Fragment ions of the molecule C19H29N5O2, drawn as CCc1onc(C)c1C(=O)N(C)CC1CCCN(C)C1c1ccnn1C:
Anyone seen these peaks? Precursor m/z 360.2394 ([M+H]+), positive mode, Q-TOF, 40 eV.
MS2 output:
82.0292	16	C4H4NO+
82.0650	3	C5H8N+
83.0601	3	C4H7N2+
94.0654	4	C6H8N+
95.0610	20	C5H7N2+
96.0812	13	C6H10N+
97.0894	16	C6H11N+
110.0972	80	C7H12N+
135.0925	27	C8H11N2+
138.0558	100	C7H8NO2+
146.0860	3	C9H10N2+
149.1087	5	C9H13N2+
161.1082	14	C10H13N2+
192.1501	32	C11H18N3+
CCS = 189.0
